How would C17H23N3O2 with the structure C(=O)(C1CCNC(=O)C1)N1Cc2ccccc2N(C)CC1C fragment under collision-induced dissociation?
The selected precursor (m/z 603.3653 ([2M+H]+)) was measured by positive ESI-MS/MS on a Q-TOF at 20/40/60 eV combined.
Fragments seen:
302.1871 = 100.0 = C17H24N3O2+ / 160.1126 = 12.7 = C11H14N+ / 183.1122 = 7.9 = C9H15N2O2+ / 177.1382 = 7.9 = C11H17N2+ /
181.0956 = 3.4 = C9H13N2O2+
Collision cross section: 235.4
